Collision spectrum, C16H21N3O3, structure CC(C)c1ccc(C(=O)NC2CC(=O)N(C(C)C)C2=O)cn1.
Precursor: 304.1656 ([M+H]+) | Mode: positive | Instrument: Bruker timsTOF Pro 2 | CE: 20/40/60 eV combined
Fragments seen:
abundant (30-100%): 148.0764 [C9H10NO+] / 217.0979 [C12H13N2O2+] / 304.1665 [C16H22N3O3+]
less abundant (5-30%): 120.0814 [C8H10N+] / 121.0892 [C8H11N+] / 165.1030 [C9H13N2O+] / 191.1186 [C11H15N2O+]
